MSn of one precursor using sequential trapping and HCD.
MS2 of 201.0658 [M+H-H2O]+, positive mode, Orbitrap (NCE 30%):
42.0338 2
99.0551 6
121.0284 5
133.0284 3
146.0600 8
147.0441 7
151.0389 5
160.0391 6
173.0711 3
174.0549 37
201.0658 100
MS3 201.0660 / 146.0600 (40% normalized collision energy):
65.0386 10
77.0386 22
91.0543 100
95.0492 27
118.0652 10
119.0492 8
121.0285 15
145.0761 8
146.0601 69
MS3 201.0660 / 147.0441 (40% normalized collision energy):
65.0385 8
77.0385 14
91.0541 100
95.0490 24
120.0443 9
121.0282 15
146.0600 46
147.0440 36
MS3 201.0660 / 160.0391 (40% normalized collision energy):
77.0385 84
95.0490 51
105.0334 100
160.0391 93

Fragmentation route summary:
C11H9N2O2+, minus C2HNO gives C9H8NO+
C11H9N2O2+, minus C2H2N2 gives C9H7O2+
C11H9N2O2+, minus C2H3N gives C9H6NO2+
formula: C11H10N2O3
smiles: Cn1cc(Oc2ccccc2C(=O)O)cn1
